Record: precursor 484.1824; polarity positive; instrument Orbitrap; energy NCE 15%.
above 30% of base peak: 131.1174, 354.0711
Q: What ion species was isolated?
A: [M+H]+
Q: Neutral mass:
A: 483.1747
Q: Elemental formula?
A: C26H30ClN3O2S
Q: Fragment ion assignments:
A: 354.0711 C20H17ClNOS+; 131.1174 C6H15N2O+
Q: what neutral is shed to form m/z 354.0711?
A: C6H14N2O
Q: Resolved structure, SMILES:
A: CCc1cc(C(c2ccc(Cl)cc2)N2CCN(CCO)CC2)c(NC(=O)c2ccccc2)s1
